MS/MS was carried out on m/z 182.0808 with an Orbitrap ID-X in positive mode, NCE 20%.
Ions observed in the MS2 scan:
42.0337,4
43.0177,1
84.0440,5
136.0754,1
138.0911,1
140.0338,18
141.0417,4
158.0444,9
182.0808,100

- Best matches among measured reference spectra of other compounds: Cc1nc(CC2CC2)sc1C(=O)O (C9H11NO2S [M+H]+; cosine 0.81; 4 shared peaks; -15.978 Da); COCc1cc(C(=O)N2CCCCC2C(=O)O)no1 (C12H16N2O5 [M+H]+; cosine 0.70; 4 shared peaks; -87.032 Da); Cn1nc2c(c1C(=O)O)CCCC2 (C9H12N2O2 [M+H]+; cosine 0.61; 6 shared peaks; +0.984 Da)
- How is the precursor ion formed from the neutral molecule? [M+H]+
- Elemental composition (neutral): C9H11NO3
- Parent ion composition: C9H12NO3+
- Annotate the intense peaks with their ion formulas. 141.0417 C6H7NO3+, 140.0338 C6H6NO3+, 84.0440 C4H6NO+
- Notes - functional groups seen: carboxylic acid
- Structure, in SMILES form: Cc1nc(CC2CC2)oc1C(=O)O
